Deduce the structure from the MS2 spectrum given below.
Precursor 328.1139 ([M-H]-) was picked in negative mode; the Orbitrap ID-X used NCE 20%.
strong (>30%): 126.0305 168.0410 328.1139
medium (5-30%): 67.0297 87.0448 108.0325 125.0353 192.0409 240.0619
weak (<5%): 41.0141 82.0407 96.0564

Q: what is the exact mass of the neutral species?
329.1223
Annotated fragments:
240.0619 C9H10N3O5-, 192.0409 C8H6N3O3-, 168.0410 C6H6N3O3-, 126.0305 C4H4N3O2-, 125.0353 C5H5N2O2-
Predicted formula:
C13H19N3O7
What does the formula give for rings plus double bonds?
6
Which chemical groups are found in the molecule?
ester, alcohol, aniline nitrogen, pyrimidine
Q: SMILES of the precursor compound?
CC(C)C(=O)OCC1OC(n2ccc(NO)nc2=O)C(O)C1O
